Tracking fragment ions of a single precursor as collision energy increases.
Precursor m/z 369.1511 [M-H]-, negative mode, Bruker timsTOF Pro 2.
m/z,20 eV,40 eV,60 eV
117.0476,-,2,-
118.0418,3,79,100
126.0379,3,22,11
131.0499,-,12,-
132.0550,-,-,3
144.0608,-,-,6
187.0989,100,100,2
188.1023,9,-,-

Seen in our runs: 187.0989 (C10H11N4-) tops the low-energy scan, 118.0418 (C6H4N3-) tops the high-energy scan.
formula	C18H22N6OS
name	4-(5-cyanopyridin-2-yl)-N-{[4-(propan-2-yl)-1,3-thiazol-2-yl]methyl}piperazine-1-carboxamide
smiles	CC(C)c1csc(CNC(=O)N2CCN(c3ccc(C#N)cn3)CC2)n1
